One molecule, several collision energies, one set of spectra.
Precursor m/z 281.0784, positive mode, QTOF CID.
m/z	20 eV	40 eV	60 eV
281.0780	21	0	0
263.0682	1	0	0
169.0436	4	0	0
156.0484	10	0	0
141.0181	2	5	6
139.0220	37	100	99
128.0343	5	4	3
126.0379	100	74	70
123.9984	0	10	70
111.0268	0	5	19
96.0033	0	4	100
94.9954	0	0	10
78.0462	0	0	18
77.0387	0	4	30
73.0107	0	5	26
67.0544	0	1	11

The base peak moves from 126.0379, C6H8NS+, at the lowest energy to 96.0033, C5H4S+, at the highest.
ADDUCT	[M+H]+
FRAGMENTS	139.0220 C7H7OS+; 126.0379 C6H8NS+; 123.9984 C6H4OS+; 111.0268 C6H7S+; 96.0033 C5H4S+; 94.9954 C5H3S+
FORMULA	C13H16N2OS2
SMILES	CCc1ccc(C(=O)NCCc2nc(C)cs2)s1
